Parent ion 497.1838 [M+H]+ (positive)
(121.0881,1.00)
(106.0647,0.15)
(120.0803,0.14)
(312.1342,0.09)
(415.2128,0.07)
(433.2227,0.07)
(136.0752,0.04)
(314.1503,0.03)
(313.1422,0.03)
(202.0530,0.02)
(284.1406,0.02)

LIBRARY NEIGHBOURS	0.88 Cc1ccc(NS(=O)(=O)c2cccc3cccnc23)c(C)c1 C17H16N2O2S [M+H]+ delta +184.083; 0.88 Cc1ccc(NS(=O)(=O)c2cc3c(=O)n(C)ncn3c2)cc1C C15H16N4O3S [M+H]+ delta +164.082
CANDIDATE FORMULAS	C25H28N4O5S (-3.1 ppm), C24H36Cl2F2O2S (-3.2 ppm), C21H31ClF2N2O7 (-4.6 ppm), C22H31F3O7S (+4.6 ppm); 184 CHNOPSFCl formulas within 5 ppm
FORMULA	C25H28N4O5S
FRAGMENTS	312.1342 C17H18N3O3+, 121.0881 C8H11N+, 120.0803 C8H10N+, 106.0647 C7H8N+
SMILES	CCCc1nn2c(c1-c1ccc(OC)c(S(=O)(=O)Nc3ccc(CC)cc3)c1)NC(=O)CCC2=O
INSTRUMENT	Orbitrap ID-X
COLLISION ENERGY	30% (normalized)
